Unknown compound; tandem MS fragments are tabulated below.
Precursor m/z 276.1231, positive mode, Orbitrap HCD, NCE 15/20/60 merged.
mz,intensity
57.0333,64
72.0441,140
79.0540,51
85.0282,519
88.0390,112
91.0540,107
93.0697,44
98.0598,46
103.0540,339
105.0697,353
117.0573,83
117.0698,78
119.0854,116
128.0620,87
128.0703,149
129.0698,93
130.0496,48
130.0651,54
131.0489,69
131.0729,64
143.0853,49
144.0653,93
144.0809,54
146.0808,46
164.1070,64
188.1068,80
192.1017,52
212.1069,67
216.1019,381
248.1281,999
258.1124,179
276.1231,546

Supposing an [M+H]+ ion, M works out to 276.1231 - 1.0073 = 275.1158 Da.
5 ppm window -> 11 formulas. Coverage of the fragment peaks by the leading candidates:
C15H17NO4 +0.2 ppm, 100%
C13H19F2NOS +1.0 ppm, 61%
C10H18ClN5O2 +3.3 ppm, 46%
C9H18N5O3P +4.0 ppm, 70%
Going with C15H17NO4 here - most fragments fit it, +0.2 ppm off, RDBE 8.
The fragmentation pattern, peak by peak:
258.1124 C15H16NO3+, loss of water (H2O)
248.1281 C14H18NO3+, loss of carbon monoxide (CO)
216.1019 C13H14NO2+, loss of acetic acid (C2H4O2)
128.0703 C6H10NO2+, loss of C9H8O2
105.0697 C8H9+, loss of C7H9NO4
103.0540 C8H7+, loss of C7H11NO4
85.0282 C4H5O2+, loss of C11H13NO2
Confirmed: N1(C(=O)C2Cc3ccccc32)CCOC(CC(=O)O)C1 (C15H17NO4).
